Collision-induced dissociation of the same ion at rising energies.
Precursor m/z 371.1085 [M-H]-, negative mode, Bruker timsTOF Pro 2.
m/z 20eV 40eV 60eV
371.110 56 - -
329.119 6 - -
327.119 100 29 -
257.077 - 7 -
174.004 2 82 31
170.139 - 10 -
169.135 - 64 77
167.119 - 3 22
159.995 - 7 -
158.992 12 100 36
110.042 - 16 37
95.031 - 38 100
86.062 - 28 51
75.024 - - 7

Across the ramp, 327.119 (C15H20FN2O3S-) is the base peak at the low end and 95.031 (C6H4F-) at the high end.
MS2 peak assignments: 327.119 C15H20FN2O3S-; 174.004 C6H5FNO2S-; 169.135 C9H17N2O-; 167.119 C9H15N2O-; 158.992 C6H4FO2S-; 95.031 C6H4F-; 86.062 C4H8NO-. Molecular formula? C16H21FN2O5S. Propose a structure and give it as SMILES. CC(C)C(=O)NC1CCCN(S(=O)(=O)c2cc(F)cc(C(=O)O)c2)C1.
